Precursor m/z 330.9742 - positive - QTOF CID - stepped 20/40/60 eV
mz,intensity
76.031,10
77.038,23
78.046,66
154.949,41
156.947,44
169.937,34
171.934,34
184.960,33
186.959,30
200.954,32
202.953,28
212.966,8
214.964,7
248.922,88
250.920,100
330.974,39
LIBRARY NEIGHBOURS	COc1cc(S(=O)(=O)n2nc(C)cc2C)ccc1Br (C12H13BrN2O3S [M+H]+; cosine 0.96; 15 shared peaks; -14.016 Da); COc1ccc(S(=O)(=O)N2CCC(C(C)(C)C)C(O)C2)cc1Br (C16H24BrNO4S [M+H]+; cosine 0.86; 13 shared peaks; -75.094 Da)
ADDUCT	[M+H]+
FORMULA	C11H11BrN2O3S
FRAGMENTS	248.922 C7H6BrO3S+, 184.960 C7H6BrO+, 169.937 C6H3BrO+, 154.949 C6H4Br+, 78.046 C6H6+, 77.038 C6H5+, 76.031 C6H4+
DIAGNOSTIC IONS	77.038 = phenyl
GROUPS	methoxy; benzene ring; imidazole; aryl bromide
SMILES	COc1cc(S(=O)(=O)n2ccnc2C)ccc1Br
